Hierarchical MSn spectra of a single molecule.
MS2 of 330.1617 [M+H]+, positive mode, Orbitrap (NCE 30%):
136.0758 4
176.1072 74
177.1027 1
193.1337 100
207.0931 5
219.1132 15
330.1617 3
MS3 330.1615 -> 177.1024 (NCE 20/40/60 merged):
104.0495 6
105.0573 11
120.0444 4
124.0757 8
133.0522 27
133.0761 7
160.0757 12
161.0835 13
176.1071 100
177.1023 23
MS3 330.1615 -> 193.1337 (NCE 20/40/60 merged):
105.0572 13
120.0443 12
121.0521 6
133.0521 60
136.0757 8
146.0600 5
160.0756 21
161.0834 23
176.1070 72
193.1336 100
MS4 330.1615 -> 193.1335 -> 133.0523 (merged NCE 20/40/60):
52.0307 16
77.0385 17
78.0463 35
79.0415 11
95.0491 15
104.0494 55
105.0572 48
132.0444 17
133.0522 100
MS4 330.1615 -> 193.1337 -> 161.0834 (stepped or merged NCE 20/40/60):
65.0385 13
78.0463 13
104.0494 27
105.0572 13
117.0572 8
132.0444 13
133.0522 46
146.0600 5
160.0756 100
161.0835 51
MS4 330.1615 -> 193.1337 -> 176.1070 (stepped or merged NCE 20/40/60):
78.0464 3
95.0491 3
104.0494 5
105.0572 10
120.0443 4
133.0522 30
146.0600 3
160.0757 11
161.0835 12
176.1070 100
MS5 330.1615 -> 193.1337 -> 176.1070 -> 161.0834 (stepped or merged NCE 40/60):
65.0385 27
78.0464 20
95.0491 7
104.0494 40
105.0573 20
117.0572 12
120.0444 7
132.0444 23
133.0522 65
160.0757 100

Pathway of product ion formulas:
C18H21FN3O2+ -(C8H8FNO)-> C10H13N2O+
C18H21FN3O2+ -(C7H4FNO)-> C11H17N2O+ -(C3H10N)-> C8H7NO+
C18H21FN3O2+ -(C7H4FNO)-> C11H17N2O+ -(CH6N)-> C10H11NO+
C18H21FN3O2+ -(C7H4FNO)-> C11H17N2O+ -(H3N)-> C11H14NO+ -(CH3)-> C10H11NO+
formula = C18H20FN3O2
smiles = COc1ccccc1N1CCC(NC(=O)Nc2cccc(F)c2)C1
